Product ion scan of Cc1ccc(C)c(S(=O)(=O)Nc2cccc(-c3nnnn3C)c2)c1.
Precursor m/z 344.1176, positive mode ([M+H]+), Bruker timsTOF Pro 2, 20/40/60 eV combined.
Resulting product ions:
<mass_to_charge>90.0345 91.0422 91.0549 105.0579 105.0705 106.0780 117.0453 118.0529 132.0687 169.0321 175.0861 208.1000 223.1233 287.0858 301.1015 344.1184</mass_to_charge>
<ab>56 101 109 703 170 117 53 90 986 70 30 37 38 167 999 562</ab>
CCS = 182.9
